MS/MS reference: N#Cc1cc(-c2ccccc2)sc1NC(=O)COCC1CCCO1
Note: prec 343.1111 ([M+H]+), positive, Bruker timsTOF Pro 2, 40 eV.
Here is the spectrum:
LARGE, >30%	201.0487 [C11H9N2S+], 85.0655 [C5H9O+]
MEDIUM, 5-30%	214.0329 [C12H8NOS+], 213.0486 [C12H9N2S+], 211.0331 [C12H7N2S+], 199.0331 [C11H7N2S+], 174.0376 [C10H8NS+], 168.0685, 115.0759 [C6H11O2+], 71.0498 [C4H7O+], 67.0550 [C5H7+]
SMALL, <5%	241.0441 [C13H9N2OS+], 186.0378 [C11H8NS+], 155.0610, 73.0656 [C4H9O+], 65.0393 [C5H5+]
CCS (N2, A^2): 183.7
